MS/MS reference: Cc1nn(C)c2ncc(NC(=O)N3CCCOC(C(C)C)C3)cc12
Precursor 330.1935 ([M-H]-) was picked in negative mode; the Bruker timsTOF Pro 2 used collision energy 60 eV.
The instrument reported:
80.0482 / 10; 105.0332 / 13; 110.0968 / 14 (C7H12N-); 112.1111 / 59; 146.0604 / 100; 161.0815 / 10 (C8H9N4-); 172.0379 / 11
CCS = 198.0
